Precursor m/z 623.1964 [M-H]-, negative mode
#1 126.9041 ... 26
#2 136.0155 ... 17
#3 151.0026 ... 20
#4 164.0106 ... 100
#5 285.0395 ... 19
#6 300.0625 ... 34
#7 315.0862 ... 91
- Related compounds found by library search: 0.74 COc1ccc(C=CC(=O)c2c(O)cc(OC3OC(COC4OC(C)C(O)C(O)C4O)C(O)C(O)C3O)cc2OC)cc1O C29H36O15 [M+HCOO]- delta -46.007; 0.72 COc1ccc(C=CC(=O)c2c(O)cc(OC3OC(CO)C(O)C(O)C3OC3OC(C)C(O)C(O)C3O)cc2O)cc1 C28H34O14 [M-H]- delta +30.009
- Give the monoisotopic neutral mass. 624.2054
- Formula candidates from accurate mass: C24H36ClF2N6O7P (-0.5 ppm), C33H36O10S (+1.2 ppm), C34H35ClF2N2O3S (+1.9 ppm), C29H36O15 (-2.8 ppm), C30H34F2O12 (+3.0 ppm); 464 CHNOPSFCl formulas within 5 ppm
- Formula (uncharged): C29H36O15
- Annotated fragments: 315.0862 C17H15O6-, 300.0625 C16H12O6-, 285.0395 C15H9O6-, 164.0106 C8H4O4-, 151.0026 C7H3O4-, 136.0155 C7H4O3-
- To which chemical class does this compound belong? Flavonoids
- Which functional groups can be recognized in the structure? ketone, phenol, alcohol, methoxy, glycoside, benzene ring
- Predicted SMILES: COc1ccc(C2CC(=O)c3c(O)cc(OC4OC(COC5OC(C)C(O)C(O)C5O)C(O)C(O)C4O)cc3O2)cc1OC
- What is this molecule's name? Methyl hesperidin
- Instrument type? Orbitrap ID-X
- Energy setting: 60% (normalized)
